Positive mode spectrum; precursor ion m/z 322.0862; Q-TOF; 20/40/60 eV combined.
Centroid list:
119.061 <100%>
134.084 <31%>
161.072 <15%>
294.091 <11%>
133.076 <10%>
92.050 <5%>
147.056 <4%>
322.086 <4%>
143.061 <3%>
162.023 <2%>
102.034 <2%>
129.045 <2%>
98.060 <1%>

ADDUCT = [M+H]+
NEUTRAL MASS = 321.0783
PRECURSOR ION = C14H16N3O4S+
FRAGMENTS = 294.091 C13H16N3O3S+; 161.072 C9H9N2O+; 134.084 C8H10N2+; 133.076 C8H9N2+; 119.061 C7H7N2+
NEUTRAL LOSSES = CO (carbon monoxide) to 294.091
FORMULA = C14H15N3O4S
RDBE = 9
GROUPS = lactam; aniline nitrogen; sulfonamide; benzene ring
SMILES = Cc1noc(C)c1S(=O)(=O)N1c2ccccc2NC(=O)C1C
